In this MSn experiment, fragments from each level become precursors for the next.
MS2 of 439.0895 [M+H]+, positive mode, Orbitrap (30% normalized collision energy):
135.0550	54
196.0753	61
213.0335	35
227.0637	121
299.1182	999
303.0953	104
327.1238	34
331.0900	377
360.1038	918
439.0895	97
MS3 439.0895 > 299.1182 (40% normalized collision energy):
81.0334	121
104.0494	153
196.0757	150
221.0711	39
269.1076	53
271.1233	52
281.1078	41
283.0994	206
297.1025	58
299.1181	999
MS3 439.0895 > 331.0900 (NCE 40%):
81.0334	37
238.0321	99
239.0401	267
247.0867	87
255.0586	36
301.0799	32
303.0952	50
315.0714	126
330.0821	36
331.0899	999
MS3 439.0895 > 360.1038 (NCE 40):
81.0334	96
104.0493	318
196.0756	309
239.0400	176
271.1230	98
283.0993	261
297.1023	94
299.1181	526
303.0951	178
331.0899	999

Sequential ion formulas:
C21H19N4O3S2+ -(CH4N2O2S)-> C20H15N2OS+
C21H19N4O3S2+ -(CH3O2S)-> C20H16N4OS+
- Which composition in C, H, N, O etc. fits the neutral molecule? C21H18N4O3S2
- Structure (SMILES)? CS(=O)(=O)N1N=C(c2ccco2)CC1c1cn(-c2ccccc2)nc1-c1cccs1
